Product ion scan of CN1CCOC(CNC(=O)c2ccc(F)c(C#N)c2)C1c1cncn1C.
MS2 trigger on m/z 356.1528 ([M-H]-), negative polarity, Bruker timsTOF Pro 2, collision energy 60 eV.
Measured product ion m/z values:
+++ (30-100%): 74.0041 [C5N-], 100.0202, 120.0259 [C7H3FN-]
+ (0-5%): 187.0316 [C10H4FN2O-]
CCS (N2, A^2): 185.0
